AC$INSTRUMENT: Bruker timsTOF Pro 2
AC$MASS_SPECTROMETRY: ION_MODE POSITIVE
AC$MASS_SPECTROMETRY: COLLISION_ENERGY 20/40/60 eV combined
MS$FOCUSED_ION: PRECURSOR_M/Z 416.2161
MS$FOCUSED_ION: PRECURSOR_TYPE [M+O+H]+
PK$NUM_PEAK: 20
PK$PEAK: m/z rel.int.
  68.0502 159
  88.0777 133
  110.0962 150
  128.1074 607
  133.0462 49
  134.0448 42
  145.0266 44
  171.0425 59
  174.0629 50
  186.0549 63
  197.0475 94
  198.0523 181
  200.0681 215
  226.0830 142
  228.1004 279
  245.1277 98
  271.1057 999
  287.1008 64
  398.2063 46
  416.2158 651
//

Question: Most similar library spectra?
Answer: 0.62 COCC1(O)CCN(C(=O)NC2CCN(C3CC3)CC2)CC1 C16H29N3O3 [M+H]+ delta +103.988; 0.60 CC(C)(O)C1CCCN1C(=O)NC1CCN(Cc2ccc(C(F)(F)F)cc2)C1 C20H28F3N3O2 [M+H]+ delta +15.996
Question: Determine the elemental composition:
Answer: C20H28F3N3O2
Question: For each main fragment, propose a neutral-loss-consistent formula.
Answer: 271.1057 C13H14F3N2O+; 228.1004 C12H13F3N+; 200.0681 C10H9F3N+; 198.0523 C10H7F3N+; 128.1074 C7H14NO+
Question: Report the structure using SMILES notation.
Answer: C(NC(=O)NC1CCN(CC)C1c1cc(F)c(F)c(F)c1)C1CCOC1(C)C
